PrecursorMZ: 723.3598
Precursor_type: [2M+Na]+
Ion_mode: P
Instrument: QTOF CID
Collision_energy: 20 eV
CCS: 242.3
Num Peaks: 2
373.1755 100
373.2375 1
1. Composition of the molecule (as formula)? C19H22N6O
2. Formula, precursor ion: C38H44N12NaO2+
3. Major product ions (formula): 373.1755 C19H22N6NaO+
